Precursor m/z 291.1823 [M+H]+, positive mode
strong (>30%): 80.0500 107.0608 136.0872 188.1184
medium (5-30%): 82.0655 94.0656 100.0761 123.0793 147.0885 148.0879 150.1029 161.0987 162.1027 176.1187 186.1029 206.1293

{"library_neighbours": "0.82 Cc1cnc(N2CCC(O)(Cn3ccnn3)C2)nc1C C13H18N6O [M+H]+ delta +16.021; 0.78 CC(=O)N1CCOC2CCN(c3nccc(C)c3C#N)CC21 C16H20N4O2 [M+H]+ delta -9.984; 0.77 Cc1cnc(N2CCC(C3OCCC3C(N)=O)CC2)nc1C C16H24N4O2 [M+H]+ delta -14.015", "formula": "C15H22N4O2", "fragments": "188.1184 C11H14N3+; 176.1187 C10H14N3+; 162.1027 C9H12N3+; 148.0879 C8H10N3+; 136.0872 C7H10N3+; 107.0608 C6H7N2+; 94.0656 C6H8N+; 80.0500 C5H6N+", "smiles": "CC(=O)N1CCOC2CCN(c3ncc(C)c(C)n3)CC21", "instrument": "Bruker timsTOF Pro 2", "collision_energy": "60 eV", "ccs": "163.0"}
